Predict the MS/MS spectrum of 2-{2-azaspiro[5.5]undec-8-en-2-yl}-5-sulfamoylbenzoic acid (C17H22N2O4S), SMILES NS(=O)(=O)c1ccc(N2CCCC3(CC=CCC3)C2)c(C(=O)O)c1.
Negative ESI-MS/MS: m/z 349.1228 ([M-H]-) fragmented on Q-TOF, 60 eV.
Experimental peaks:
strong (>30%): 144.0815
medium (5-30%): 77.9657 78.9738 79.9815 104.0510 168.0125 183.0237 208.0437
Ion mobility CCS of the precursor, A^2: 186.8
